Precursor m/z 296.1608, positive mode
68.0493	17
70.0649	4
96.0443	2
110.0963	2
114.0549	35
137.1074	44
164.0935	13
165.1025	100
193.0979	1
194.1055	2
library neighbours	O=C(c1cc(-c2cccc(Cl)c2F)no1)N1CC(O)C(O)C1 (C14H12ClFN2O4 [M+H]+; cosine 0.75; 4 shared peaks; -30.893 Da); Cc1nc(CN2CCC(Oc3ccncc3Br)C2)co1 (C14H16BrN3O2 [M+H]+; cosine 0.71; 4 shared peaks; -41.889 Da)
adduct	[M+H]+
candidate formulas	C14H21N3O4 (+1.1 ppm), C9H22ClN7O2 (+4.0 ppm), C12H26NO5P (-4.5 ppm); 10 CHNOPSFCl formulas within 5 ppm
formula	C14H21N3O4
fragments	165.1025 C9H13N2O+, 137.1074 C8H13N2+, 114.0549 C5H8NO2+
diagnostic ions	70.0649 = pyrrolinium (proline/pyrrolidine immonium)
smiles	CC(CC12CCCN1C(=O)C1CCCN1C2=O)OC(N)=O
instrument	Orbitrap ID-X
collision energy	60% (normalized)
